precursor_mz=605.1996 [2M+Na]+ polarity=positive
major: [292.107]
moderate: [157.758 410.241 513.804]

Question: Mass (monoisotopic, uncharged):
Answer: 291.1041
Question: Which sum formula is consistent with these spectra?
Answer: C14H17N3O2S
Question: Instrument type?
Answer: Bruker timsTOF Pro 2
Question: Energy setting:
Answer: 40 eV
Question: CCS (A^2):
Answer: 236.1
